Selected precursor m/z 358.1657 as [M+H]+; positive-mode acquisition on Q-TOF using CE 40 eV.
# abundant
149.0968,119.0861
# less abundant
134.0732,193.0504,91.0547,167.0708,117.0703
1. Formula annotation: C20H23NO5
2. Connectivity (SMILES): COc1ccc(C)cc1C(C)NC(=O)c1cc(OC)c2c(c1)OCCO2
3. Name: 8-methoxy-N-[1-(2-methoxy-5-methylphenyl)ethyl]-2,3-dihydro-1,4-benzodioxine-6-carboxamide
